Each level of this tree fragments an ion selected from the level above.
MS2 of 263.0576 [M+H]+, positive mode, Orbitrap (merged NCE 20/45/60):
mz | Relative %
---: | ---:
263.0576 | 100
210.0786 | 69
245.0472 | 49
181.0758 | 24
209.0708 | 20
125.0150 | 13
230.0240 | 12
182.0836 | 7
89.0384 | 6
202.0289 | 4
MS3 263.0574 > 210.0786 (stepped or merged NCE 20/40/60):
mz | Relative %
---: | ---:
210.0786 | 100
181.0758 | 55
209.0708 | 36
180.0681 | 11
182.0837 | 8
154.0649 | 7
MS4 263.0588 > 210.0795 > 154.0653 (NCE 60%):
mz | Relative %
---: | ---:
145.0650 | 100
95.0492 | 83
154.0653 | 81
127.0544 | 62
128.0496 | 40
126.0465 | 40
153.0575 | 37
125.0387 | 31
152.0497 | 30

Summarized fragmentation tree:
C13H12ClN2O2+ -(ClH2O)-> C13H10N2O+
FORMULA: C13H11ClN2O2
CLASS: Pyridines and derivatives / Pyridinecarboxylic acids and derivatives
SMILES: Cc1c(Cl)cccc1Nc1ncccc1C(=O)O
NAME: Clonixin
